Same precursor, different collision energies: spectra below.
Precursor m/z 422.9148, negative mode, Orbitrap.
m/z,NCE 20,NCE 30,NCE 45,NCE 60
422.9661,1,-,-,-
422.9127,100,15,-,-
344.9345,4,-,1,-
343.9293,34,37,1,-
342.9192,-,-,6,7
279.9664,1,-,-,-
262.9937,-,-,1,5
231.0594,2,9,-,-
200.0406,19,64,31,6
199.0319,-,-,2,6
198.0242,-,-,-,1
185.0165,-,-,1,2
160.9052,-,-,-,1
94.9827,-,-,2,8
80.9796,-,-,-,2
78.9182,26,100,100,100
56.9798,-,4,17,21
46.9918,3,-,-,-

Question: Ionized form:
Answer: [M-H]-
Question: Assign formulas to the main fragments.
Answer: 343.9293 C11H9BrN2O2S2-
Question: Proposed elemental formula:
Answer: C12H13BrN2O4S3
Question: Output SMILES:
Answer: CN(c1cccc(NS(=O)(=O)c2ccc(Br)s2)c1)S(C)(=O)=O
